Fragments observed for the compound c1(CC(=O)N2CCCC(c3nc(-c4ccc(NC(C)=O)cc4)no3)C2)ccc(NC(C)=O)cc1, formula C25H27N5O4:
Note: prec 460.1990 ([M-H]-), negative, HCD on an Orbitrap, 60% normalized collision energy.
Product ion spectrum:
127.087:6 131.049:38[C7H5N3-] 132.056:37[C7H6N3-] 152.082:3[C7H10N3O-] 158.036:100[C8H4N3O-] 169.098:2 173.059:13[C9H7N3O-] 174.067:49[C9H8N3O-] 248.083:3[C15H10N3O-] 285.134:2[C15H17N4O2-]
